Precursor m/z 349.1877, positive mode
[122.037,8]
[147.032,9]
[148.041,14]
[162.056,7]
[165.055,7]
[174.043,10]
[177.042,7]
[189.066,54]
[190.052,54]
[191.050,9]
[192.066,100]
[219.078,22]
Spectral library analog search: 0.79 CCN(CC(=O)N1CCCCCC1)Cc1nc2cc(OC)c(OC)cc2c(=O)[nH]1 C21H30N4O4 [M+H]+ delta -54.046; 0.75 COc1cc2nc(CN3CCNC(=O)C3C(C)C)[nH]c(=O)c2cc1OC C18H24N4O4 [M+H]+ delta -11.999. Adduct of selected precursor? [M+H]+. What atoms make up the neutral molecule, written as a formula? C17H24N4O4. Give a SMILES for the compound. C(C(=O)NCC)N(CC)Cc1nc2cc(OC)c(OC)cc2c(=O)[nH]1. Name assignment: 2-{[(6,7-dimethoxy-4-oxo-3,4-dihydroquinazolin-2-yl)methyl](ethyl)amino}-N-ethylacetamide. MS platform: Bruker timsTOF Pro 2. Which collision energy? 60 eV. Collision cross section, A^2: 184.9.
